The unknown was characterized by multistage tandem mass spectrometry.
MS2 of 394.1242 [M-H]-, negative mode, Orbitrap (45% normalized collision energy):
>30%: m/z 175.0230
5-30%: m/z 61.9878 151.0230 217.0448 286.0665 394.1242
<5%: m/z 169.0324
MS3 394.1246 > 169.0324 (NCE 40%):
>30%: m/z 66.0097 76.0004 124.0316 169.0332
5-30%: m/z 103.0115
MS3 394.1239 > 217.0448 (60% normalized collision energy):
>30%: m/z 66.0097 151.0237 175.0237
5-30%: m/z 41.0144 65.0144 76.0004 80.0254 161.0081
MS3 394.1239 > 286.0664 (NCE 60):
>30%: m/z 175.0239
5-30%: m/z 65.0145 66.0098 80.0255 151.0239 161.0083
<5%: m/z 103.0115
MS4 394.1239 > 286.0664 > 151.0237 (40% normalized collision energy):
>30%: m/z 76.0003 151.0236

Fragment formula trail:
C16H15F3N7O2- -(C10H11NO2)-> C6H4F3N6-
C16H15F3N7O2- -(C7H8O)-> C9H7F3N7O-
1. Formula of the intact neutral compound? C16H16F3N7O2
2. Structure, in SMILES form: Cc1nc(C(=O)NC(CO)Cc2ccccc2)nn1-c1n[nH]c(C(F)(F)F)n1
